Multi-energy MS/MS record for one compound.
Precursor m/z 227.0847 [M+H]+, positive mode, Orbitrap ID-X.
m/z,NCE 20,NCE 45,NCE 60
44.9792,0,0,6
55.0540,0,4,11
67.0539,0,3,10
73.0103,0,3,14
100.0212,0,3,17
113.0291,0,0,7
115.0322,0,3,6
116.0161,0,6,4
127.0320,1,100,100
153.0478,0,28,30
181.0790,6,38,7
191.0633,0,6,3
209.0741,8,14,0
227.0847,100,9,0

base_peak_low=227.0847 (C10H15N2O2S+); base_peak_high=127.0320 (C5H7N2S+)
FORMULA	C10H14N2O2S
NAME	1-(4-methyl-1,3-thiazol-2-yl)piperidine-4-carboxylic acid
SMILES	Cc1csc(N2CCC(C(=O)O)CC2)n1
